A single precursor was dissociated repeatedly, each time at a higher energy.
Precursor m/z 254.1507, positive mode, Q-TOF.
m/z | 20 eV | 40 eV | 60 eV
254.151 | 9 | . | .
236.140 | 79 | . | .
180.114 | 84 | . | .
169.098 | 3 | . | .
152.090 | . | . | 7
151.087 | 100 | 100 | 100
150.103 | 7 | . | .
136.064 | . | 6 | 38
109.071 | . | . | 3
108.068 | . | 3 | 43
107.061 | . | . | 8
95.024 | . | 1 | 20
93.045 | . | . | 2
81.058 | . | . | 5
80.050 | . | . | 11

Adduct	[M+H]+
Fragments	236.140 C12H18N3O2+; 180.114 C9H14N3O+; 151.087 C8H11N2O+; 136.064 C7H8N2O+; 108.068 C6H8N2+; 95.024 C4H3N2O+
Formula	C12H19N3O3
Smiles	CC(CNC(=O)c1cc(C(C)(C)C)n[nH]1)C(=O)O
